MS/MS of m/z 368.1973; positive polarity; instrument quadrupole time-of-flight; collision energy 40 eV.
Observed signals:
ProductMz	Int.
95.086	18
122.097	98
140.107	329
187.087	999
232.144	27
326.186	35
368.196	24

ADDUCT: [M+H]+
NEUTRAL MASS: 367.1896
FORMULA: C21H25N3O3
FRAGMENTS: 326.186 C19H24N3O2+, 187.087 C11H11N2O+, 140.107 C8H14NO+, 122.097 C8H12N+
GROUPS: amide, benzene ring, pyridine, piperidine
SMILES: CC(=O)N1CCC(CCC(=O)Nc2cnccc2Oc2ccccc2)CC1
